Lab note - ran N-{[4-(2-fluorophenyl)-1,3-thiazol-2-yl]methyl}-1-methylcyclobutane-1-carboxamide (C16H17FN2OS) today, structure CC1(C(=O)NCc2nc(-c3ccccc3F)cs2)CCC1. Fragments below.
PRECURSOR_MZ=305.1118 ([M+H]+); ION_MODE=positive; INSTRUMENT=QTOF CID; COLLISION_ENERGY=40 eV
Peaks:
67.054; 4 (C5H7+) / 69.070; 100 (C5H9+) / 152.009; 89 / 180.028; 3 (C9H7FNS+) / 192.028; 55 (C10H7FNS+) / 194.025; 4
